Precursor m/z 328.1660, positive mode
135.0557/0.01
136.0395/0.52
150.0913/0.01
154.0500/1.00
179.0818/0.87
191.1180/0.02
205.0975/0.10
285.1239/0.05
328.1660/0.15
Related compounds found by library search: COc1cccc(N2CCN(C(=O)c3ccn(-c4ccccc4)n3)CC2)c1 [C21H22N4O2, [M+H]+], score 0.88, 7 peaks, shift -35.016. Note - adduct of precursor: [M+H]+. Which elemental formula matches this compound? C18H21N3O3. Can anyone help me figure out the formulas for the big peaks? 285.1239 C16H17N2O3+; 205.0975 C11H13N2O2+; 179.0818 C9H11N2O2+; 136.0395 C7H6NO2+. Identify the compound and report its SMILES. COc1ccccc1N1CCN(C(=O)c2cccn(C)c2=O)CC1. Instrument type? Orbitrap ID-X. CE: NCE 30.
